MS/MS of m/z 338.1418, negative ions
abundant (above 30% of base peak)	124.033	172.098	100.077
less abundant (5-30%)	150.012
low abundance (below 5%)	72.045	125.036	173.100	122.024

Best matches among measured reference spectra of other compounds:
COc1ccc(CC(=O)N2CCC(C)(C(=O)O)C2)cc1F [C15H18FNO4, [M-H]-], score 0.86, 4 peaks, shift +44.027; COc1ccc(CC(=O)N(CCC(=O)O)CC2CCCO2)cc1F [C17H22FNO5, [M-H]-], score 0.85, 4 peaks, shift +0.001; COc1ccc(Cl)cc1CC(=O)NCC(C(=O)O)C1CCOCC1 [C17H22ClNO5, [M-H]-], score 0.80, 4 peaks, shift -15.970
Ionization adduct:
[M-H]-
Chemical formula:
C17H22FNO5
MS2 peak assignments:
172.098 C8H14NO3-, 124.033 C7H5FO-, 100.077 C5H10NO-
Annotated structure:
C(CN(C(=O)Cc1ccc(OC)c(F)c1)C1CCOCC1)C(=O)O
Instrument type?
Bruker timsTOF Pro 2
Which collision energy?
60 eV
CCS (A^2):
186.5
